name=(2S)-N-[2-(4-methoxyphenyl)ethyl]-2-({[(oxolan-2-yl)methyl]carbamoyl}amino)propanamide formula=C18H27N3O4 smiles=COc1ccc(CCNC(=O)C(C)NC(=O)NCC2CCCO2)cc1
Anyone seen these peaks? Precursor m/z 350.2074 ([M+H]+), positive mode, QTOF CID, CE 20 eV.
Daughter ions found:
big peaks (> 30 %)	223.1448 [C12H19N2O2+]
mid-size peaks (5–30 %)	102.0921 [C5H12NO+] 135.0811 [C9H11O+] 152.1076 [C9H14NO+] 171.1134 [C8H15N2O2+] 199.1084 [C9H15N2O3+]
small peaks (≤ 5 %)	249.1240 [C13H17N2O3+]
